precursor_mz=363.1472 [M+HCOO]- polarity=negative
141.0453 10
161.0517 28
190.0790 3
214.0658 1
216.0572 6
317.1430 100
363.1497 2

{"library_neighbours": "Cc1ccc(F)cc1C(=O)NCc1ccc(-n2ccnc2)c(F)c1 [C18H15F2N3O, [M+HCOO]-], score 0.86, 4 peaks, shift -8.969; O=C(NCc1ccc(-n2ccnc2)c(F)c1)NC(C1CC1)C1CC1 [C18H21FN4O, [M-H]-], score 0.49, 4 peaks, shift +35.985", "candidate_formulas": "C16H19FN4O2 (-0.7 ppm), C8H21ClF2N8O (-1.6 ppm), C15H26O5S (-3.5 ppm); 39 CHNOPSFCl formulas within 10 ppm", "formula": "C16H19FN4O2", "fragments": "317.1430 C16H18FN4O2-; 161.0517 C9H6FN2-; 141.0453 C9H5N2-", "groups": "urea, benzene ring, imidazole, aryl fluoride", "smiles": "CC1(NC(=O)NCc2ccc(-n3ccnc3)c(F)c2)CCOC1", "instrument": "Bruker timsTOF Pro 2", "collision_energy": "stepped 20/40/60 eV", "ccs": "190.4"}
